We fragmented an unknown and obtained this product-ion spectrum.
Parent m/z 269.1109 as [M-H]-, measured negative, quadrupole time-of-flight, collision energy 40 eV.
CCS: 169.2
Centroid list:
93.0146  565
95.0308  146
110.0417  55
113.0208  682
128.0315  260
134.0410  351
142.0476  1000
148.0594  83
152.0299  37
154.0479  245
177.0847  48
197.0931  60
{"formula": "C13H16F2N2O2", "smiles": "O=C(O)CCN1CCN(c2cc(F)ccc2F)CC1"}
